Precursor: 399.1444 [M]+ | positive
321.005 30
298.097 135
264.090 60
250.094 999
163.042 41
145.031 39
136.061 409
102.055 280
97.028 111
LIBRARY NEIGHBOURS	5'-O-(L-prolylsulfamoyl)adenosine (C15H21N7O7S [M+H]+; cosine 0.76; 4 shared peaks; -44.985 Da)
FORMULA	C15H23N6O5S+
FRAGMENTS	298.097 C11H16N5O3S+, 264.090 C10H18NO5S+, 250.094 C10H12N5O3+, 163.042 C6H11O3S+, 145.031 C6H9O2S+, 136.061 C5H6N5+, 102.055 C4H8NO2+, 97.028 C5H5O2+
DIAGNOSTIC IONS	136.061 = protonated adenine
CLASS	5-deoxy-5-thionucleosides
SMILES	C[S+](CCC(N)C(=O)O)CC1OC(n2cnc3c(N)ncnc32)C(O)C1O
NAME	S-adenosyl-L-methionine
INSTRUMENT	Orbitrap ID-X
COLLISION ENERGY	NCE 20%
